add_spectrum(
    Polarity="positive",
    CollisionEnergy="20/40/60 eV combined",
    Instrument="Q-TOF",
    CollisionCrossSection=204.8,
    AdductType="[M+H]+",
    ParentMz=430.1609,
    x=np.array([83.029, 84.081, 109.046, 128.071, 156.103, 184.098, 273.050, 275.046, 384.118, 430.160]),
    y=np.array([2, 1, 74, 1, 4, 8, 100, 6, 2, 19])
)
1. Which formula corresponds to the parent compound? C22H24FN3O3S
2. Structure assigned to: ethyl 1-{1-[(4-fluorophenyl)methyl]-3-methyl-1H-thieno[2,3-c]pyrazole-5-carbonyl}piperidine-3-carboxylate
3. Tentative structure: c1(F)ccc(Cn2nc(C)c3cc(C(=O)N4CCCC(C(=O)OCC)C4)sc32)cc1
